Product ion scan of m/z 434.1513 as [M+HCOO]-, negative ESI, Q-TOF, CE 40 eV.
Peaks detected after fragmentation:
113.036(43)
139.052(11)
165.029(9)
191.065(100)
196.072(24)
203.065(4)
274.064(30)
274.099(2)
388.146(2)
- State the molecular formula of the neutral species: C18H23N5O3S
- Fragmentation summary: 274.064 C13H12N3O2S-; 191.065 C10H11N2S-; 113.036 C4H5N2O2-
- Structural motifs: amide, lactam, piperazine, thiophene, pyrimidine
- Structure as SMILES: CCc1nc(C)c2c(C)c(C(=O)N3CCN(CC(=O)NC)C(=O)C3)sc2n1
